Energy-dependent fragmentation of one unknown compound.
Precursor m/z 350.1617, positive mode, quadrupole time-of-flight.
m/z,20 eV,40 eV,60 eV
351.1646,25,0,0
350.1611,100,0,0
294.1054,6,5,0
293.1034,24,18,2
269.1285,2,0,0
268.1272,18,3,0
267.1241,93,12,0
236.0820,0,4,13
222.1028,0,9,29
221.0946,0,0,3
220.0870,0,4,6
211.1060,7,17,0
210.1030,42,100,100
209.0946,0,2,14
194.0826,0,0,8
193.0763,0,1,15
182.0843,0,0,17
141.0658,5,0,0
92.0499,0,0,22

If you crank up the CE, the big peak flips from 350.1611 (C19H20N5O2+) to 210.1030 (C13H12N3+).
Adduct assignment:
[M+H]+
Base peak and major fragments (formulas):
293.1034 C16H13N4O2+; 267.1241 C15H15N4O+; 236.0820 C14H10N3O+; 222.1028 C14H12N3+; 210.1030 C13H12N3+; 193.0763 C13H9N2+; 92.0499 C6H6N+
From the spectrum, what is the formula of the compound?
C19H19N5O2
What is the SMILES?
C1(NC(=O)NCC(=O)Nc2cccc(-c3nc4ccccc4[nH]3)c2)CC1
Molecule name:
N-[3-(1H-1,3-benzodiazol-2-yl)phenyl]-2-[(cyclopropylcarbamoyl)amino]acetamide
